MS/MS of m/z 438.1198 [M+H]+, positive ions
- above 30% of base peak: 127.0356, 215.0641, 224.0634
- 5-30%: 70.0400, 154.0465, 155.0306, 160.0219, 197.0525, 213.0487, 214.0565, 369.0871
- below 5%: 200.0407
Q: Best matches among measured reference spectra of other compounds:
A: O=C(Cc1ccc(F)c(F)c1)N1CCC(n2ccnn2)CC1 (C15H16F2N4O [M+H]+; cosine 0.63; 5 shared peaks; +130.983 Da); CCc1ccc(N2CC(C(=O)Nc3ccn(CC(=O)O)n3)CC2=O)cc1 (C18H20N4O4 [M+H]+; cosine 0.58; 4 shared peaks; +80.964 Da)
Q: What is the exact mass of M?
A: 437.1122
Q: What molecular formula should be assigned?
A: C22H17F2N5OS
Q: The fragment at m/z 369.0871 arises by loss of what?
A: C2H3N3
Q: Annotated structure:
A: CC(c1nc(-c2ccc(C#N)cc2)cs1)C(O)(Cn1cncn1)c1cc(F)ccc1F
Q: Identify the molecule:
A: Isavuconazole
Q: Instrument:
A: Orbitrap ID-X
Q: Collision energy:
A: merged NCE 20/30/60
